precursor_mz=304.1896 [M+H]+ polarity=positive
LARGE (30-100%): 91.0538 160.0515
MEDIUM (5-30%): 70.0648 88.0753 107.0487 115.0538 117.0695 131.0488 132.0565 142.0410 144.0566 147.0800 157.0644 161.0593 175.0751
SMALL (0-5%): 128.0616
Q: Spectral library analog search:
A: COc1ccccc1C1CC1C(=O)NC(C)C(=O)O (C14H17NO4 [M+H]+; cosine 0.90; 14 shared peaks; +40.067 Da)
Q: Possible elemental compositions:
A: C12H26N5O2P (-0.3 ppm), C13H26ClN5O (-0.9 ppm), C11H22FN7O2 (+1.4 ppm), C18H25NO3 (-3.7 ppm); 8 CHNOPSFCl formulas within 5 ppm
Q: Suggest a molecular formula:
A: C18H25NO3
Q: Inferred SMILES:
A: COc1ccc(C2CC2C(=O)N2CCC(C)OC(C)C2)cc1
Q: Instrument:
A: Orbitrap ID-X
Q: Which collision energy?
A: NCE 60
